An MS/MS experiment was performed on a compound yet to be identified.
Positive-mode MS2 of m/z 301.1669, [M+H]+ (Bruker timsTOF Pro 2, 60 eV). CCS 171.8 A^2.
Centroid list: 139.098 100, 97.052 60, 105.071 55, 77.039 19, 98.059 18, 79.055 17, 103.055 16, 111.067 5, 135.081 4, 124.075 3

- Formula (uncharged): C16H20N4O2
- Annotated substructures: amide; methoxy; benzene ring
- Compound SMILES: COc1ccc(C)cc1CC(=O)Nc1nnc2n1CCCC2
